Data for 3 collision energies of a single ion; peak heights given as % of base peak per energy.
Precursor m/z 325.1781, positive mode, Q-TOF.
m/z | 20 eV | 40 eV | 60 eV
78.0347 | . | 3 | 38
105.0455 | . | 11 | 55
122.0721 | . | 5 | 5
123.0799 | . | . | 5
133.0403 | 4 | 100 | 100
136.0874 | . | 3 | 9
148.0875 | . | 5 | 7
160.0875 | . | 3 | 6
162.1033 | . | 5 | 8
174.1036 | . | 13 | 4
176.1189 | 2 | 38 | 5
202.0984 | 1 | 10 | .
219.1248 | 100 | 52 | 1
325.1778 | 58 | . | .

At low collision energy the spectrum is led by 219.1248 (C11H15N4O+); at high energy, 133.0403 (C7H5N2O+) takes over.
{"adduct": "[M+H]+", "formula": "C17H20N6O", "smiles": "c1(C#N)cc(C(=O)N2CCCC(c3n[nH]c(C4CC4)n3)C2)n(C)c1"}
